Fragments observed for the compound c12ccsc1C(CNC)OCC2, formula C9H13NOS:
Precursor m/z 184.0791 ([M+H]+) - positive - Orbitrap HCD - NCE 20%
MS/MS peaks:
44.0494 (8), 79.0211 (3), 85.0105 (3), 97.0106 (3), 99.0262 (3), 111.0262 (16), 123.0262 (15), 125.0419 (39), 127.0212 (15), 132.0807 (3), 133.0886 (4), 135.0263 (35), 137.0420 (8), 141.0369 (3), 151.0451 (4), 153.0370 (26), 166.0687 (18), 184.0794 (100)
